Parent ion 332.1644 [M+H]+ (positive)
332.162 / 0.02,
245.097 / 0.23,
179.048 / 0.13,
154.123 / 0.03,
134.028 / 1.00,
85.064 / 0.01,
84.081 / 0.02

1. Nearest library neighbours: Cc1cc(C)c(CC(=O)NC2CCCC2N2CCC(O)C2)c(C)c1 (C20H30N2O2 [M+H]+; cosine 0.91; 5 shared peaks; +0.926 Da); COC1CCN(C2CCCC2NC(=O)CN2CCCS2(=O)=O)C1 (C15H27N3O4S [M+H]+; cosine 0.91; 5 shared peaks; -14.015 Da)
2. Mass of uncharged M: 331.1566
3. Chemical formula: C14H25N3O4S
4. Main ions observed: 245.097 C10H17N2O3S+, 179.048 C5H11N2O3S+, 134.028 C4H8NO2S+
5. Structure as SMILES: O=C(CN1CCCS1(=O)=O)NC1CCCC1N1CCC(O)C1
6. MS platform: Bruker timsTOF Pro 2
7. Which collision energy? 40 eV
8. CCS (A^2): 172.0
